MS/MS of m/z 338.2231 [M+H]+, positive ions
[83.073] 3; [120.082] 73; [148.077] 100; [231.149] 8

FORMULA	C21H27N3O
FRAGMENTS	231.149 C14H19N2O+; 148.077 C9H10NO+; 120.082 C8H10N+
GROUPS	amide; tertiary amine; aniline nitrogen; benzene ring; piperidine
SMILES	CNC(=O)c1ccc(CN2CCC(Nc3cccc(C)c3)CC2)cc1
INSTRUMENT	Bruker timsTOF Pro 2
COLLISION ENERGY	40 eV
CCS	187.2
